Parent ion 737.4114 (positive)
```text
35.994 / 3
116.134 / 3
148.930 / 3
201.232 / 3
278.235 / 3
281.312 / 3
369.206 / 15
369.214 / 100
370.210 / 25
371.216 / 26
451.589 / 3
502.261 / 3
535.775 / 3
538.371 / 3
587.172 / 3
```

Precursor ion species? [2M+H]+. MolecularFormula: C18H26F2N4O2. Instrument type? Bruker timsTOF Pro 2. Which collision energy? 20 eV. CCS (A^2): 253.5.
